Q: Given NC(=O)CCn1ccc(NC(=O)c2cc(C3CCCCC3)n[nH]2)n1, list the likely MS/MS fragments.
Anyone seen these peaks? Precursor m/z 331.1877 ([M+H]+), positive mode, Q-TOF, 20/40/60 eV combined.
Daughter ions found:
# dominant, over 30%
177.103 [C10H13N2O+]; 314.162 [C16H20N5O2+]; 331.189 [C16H23N6O2+]
# intermediate, 5 to 30%
242.141 [C13H16N5+]; 260.151 [C13H18N5O+]
# minor, up to 5%
138.067 [C6H8N3O+]; 155.094 [C6H11N4O+]; 272.151 [C14H18N5O+]; 313.178 [C16H21N6O+]
CCS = 188.1
